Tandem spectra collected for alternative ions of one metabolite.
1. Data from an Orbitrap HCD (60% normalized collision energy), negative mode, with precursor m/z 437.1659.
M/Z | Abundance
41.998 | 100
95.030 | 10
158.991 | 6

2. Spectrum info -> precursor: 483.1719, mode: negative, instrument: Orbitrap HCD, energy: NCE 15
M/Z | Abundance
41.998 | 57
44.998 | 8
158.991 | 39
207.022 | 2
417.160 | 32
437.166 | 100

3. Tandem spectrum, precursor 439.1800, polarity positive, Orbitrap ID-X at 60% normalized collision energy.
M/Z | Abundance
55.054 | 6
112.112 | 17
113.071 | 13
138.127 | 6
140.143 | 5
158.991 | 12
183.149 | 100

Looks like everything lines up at 438.1732 from 437.1659 as [M-H]-, 438.1737 from 483.1719 as [M+HCOO]-, 438.1727 from 439.1800 as [M+H]+ neutral.
Which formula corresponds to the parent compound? C20H27FN4O4S. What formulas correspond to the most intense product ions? from the [M+HCOO]- precursor, 437.166 C20H26FN4O4S-; 417.160 C20H25N4O4S-; 41.998 CNO-. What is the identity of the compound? 3-[2-(4-FLUOROBENZENESULFONYL)ETHYL]-N-[3-(3-METHYLPIPERIDIN-1-YL)PROPYL]-1,2,4-OXADIAZOLE-5-CARBOXAMIDE. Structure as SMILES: C(CCNC(=O)c1nc(CCS(=O)(=O)c2ccc(F)cc2)no1)N1CCCC(C)C1.
